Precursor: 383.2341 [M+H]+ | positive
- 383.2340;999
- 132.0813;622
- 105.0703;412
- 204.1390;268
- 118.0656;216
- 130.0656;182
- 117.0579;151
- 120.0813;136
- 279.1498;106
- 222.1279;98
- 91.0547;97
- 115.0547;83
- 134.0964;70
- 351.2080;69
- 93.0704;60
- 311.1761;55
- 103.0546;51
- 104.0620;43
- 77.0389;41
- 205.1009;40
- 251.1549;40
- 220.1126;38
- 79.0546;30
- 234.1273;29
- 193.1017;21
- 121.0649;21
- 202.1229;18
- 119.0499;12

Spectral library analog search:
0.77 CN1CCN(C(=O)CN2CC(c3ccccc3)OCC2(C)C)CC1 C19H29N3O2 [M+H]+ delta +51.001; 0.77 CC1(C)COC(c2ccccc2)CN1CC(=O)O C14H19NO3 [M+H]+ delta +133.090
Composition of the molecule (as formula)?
C23H30N2O3
Proposed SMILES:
C(OC)c1ccccc1CNC(=O)CN1CC(c2ccccc2)OCC1(C)C
Instrument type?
Bruker timsTOF Pro 2
Collision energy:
20/40/60 eV combined
Collision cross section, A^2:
198.3
